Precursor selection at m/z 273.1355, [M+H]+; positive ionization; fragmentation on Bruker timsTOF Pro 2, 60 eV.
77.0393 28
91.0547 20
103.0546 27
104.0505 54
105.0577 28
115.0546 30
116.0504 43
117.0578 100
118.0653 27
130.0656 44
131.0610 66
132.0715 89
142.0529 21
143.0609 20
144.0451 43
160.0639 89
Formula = C14H16N4O2
Precursor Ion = C14H17N4O2+
Diagnostic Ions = 77.0393 = phenyl
Rdbe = 9
Smiles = CCc1nc(CNc2cccc3c2CCNC3=O)no1
